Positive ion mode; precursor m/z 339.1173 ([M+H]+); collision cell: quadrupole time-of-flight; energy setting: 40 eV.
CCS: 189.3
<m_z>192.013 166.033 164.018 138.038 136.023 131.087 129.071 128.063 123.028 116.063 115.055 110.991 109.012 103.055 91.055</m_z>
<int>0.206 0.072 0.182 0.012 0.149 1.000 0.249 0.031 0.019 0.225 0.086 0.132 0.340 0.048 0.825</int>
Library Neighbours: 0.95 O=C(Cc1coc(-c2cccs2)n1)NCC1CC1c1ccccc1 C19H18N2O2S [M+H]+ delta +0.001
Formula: C19H18N2O2S
Precursor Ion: C19H19N2O2S+
Fragments: 192.013 C9H6NO2S+; 164.018 C8H6NOS+; 136.023 C7H6NS+; 131.087 C10H11+; 129.071 C10H9+; 116.063 C9H8+; 115.055 C9H7+; 91.055 C7H7+
Diagnostic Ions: 91.055 = benzyl/tropylium
Rdbe: 12
Smiles: O=C(Cc1coc(-c2cccs2)n1)NC1CC(c2ccccc2)C1
